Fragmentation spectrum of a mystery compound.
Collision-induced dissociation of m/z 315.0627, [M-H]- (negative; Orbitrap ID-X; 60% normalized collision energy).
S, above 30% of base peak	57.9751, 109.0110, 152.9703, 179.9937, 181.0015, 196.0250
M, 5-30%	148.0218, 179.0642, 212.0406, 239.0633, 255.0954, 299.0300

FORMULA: C16H16N2OS2
SMILES: CC(C)Cc1csc2[nH]c(=S)n(-c3ccccc3)c(=O)c12
